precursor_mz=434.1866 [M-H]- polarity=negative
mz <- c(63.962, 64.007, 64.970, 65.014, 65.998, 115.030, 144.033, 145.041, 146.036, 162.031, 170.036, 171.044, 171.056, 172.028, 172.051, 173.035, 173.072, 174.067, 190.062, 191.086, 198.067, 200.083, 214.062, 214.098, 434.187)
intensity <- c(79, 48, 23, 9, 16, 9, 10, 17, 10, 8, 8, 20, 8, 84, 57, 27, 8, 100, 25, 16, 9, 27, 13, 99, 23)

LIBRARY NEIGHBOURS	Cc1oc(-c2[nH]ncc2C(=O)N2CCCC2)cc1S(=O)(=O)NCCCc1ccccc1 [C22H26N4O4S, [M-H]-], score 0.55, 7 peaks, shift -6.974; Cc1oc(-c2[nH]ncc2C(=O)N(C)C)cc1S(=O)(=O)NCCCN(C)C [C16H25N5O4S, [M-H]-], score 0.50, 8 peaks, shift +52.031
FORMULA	C20H29N5O4S
RDBE	9
SMILES	CCCN1CCN(S(=O)(=O)c2cc(-c3[nH]ncc3C(=O)N3CCCC3)oc2C)CC1
NAME	1-({2-METHYL-5-[4-(PYRROLIDINE-1-CARBONYL)-1H-PYRAZOL-5-YL]FURAN-3-YL}SULFONYL)-4-PROPYLPIPERAZINE
INSTRUMENT	Orbitrap ID-X, MSn scans merged into one pseudo-MS2
COLLISION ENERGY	merged NCE 20/40/60
